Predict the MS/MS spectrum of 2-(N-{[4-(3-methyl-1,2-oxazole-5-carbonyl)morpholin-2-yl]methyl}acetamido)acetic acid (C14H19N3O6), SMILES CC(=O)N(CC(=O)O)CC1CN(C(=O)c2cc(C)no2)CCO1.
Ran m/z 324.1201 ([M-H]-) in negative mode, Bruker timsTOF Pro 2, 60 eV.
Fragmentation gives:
72.0465(1.00) = C3H6NO-, 82.0291(0.14) = C4H4NO-, 137.0712(0.11) = C7H9N2O-, 86.0252(0.09) = C3H4NO2-, 123.0303(0.09), 94.0296(0.06) = C5H4NO-, 109.0404(0.05) = C5H5N2O-, 132.0465(0.05), 66.0351(0.05) = C4H4N-, 92.0499(0.04) = C6H6N-
